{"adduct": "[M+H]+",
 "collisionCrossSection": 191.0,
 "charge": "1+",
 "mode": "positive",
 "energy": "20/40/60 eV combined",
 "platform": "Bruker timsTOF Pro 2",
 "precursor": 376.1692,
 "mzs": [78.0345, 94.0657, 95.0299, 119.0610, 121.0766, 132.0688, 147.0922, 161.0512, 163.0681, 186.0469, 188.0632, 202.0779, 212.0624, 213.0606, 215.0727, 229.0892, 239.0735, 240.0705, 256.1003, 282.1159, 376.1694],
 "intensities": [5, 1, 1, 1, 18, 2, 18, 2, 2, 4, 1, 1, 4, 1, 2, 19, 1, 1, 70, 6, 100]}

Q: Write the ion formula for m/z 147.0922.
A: C9H11N2+
Q: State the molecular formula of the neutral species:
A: C20H18FN7
Q: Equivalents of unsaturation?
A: 15
Q: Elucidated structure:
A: Fc1ccc(-n2ncc3c(N4CCN(c5ccccn5)CC4)ncnc32)cc1
Q: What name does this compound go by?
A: 1-[1-(4-fluorophenyl)-1H-pyrazolo[3,4-d]pyrimidin-4-yl]-4-(pyridin-2-yl)piperazine
